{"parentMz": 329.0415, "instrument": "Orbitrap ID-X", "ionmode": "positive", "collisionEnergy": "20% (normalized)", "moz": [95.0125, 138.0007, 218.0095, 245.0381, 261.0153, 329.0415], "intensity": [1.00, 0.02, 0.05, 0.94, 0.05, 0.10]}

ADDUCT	[M+H]+
FORMULA	C16H12N2O2S2
GROUPS	amide; furan; thiophene
SMILES	O=C(c1ccco1)N1N=C(c2cccs2)CC1c1cccs1
